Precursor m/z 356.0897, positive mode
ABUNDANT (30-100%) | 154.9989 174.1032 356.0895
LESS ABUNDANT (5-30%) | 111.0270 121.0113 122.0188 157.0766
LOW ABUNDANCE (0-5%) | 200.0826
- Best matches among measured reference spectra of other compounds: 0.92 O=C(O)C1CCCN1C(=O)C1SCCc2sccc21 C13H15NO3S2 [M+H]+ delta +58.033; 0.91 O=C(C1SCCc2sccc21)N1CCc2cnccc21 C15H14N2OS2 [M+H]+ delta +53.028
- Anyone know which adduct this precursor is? [M+H]+
- Which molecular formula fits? C18H17N3OS2
- How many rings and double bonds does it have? 12
- Name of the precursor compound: N-[2-(4-methyl-1H-imidazol-2-yl)phenyl]-4H,6H,7H-thieno[3,2-c]thiopyran-4-carboxamide
- Please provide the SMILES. Cc1c[nH]c(-c2ccccc2NC(=O)C2SCCc3sccc32)n1
- Instrument: Bruker timsTOF Pro 2
- CE: stepped 20/40/60 eV
- CCS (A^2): 179.7
